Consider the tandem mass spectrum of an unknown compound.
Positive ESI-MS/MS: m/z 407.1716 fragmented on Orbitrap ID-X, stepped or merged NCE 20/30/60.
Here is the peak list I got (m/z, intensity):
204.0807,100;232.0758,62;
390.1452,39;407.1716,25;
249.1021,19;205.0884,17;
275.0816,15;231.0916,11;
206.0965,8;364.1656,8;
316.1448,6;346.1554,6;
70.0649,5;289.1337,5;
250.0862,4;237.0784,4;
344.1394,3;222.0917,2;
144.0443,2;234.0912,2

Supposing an [M+H]+ ion, M works out to 407.1716 - 1.0073 = 406.1643 Da.
Entry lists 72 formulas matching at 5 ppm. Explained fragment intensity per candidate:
C13H24FN8O4P +0.3 ppm, 100%
C22H22N4O4 +0.5 ppm, 100%
C14H23F5N4O4 +0.9 ppm, 93%
C12H20F2N10O4 +1.5 ppm, 100%
Tied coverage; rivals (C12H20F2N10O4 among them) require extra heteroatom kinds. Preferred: C22H22N4O4, +0.5 ppm, RDBE 14.
Interpreting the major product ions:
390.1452 C22H20N3O4+, loss of ammonia (H3N)
275.0816 C17H11N2O2+, loss of C5H12N2O2
249.1021 C16H13N2O+, loss of C6H10N2O3
232.0758 C16H10NO+, loss of C6H13N3O3
231.0916 C16H11N2+, loss of C6H12N2O4
205.0884 C15H11N+, loss of C7H12N3O4
204.0807 C15H10N+, loss of C7H13N3O4
Fragment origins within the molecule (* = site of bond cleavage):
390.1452 *C(=O)NCCCC(NC(=O)c1cc(-c2ccccc2)nc2ccccc12)C(=O)O
249.1021 *NC(=O)c1cc(-c2ccccc2)nc2ccccc12
232.0758 *C(=O)c1cc(-c2ccccc2)nc2ccccc12
205.0884 *c1cc(-c2ccccc2)nc2ccccc12
The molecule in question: EiM08-12208 (C22H22N4O4), SMILES N(C(=O)c1cc(-c2ccccc2)nc2ccccc12)C(CCCNC(N)=O)C(=O)O.
Which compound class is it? Organoheterocyclic compounds > Quinolines and derivatives > Phenylquinolines
